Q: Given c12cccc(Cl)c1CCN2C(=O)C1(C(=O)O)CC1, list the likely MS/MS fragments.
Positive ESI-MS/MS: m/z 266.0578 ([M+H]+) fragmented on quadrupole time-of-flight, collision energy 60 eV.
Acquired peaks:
89.0385 [17%] "C7H5+" / 91.0545 [48%] "C7H7+" / 95.0132 [39%] "C5H3O2+" / 116.0501 [20%] "C8H6N+" / 117.0580 [100%] "C8H7N+" / 118.0654 [53%] "C8H8N+" / 119.0737 [30%] "C8H9N+" / 126.0342 [33%] "C9H4N+" / 127.0421 [42%] "C9H5N+" / 154.0422 [38%] "C8H9ClN+" / 162.0110 [55%] "C9H5ClN+" / 212.0720 [25%] "C13H10NO2+"
